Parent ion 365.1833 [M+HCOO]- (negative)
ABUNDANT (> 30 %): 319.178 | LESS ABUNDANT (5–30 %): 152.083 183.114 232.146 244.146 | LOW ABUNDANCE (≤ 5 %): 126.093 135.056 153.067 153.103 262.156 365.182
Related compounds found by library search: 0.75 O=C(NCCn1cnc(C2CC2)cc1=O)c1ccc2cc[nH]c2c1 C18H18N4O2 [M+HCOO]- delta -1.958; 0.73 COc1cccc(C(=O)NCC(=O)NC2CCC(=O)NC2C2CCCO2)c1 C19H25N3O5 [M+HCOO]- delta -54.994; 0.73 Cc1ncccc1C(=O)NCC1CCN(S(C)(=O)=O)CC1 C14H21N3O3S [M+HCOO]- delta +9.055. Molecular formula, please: C16H24N4O3. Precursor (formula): C17H25N4O5-. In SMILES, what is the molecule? CNC(=O)C12CCOCC1CN(C(=O)CCc1cncn1C)C2. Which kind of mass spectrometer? Bruker timsTOF Pro 2. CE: stepped 20/40/60 eV. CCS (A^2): 186.2.
